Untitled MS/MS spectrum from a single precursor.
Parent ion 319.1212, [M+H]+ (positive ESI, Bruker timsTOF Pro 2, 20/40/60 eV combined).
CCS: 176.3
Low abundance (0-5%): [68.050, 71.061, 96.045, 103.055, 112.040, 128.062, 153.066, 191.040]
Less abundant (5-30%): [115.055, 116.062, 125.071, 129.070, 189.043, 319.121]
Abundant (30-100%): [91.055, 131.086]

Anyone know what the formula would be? C17H19ClN2O2. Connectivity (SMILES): Cc1noc(Cl)c1CC(=O)N(C)C1CCc2ccccc2C1. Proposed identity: 2-(5-chloro-3-methyl-1,2-oxazol-4-yl)-N-methyl-N-(1,2,3,4-tetrahydronaphthalen-2-yl)acetamide.
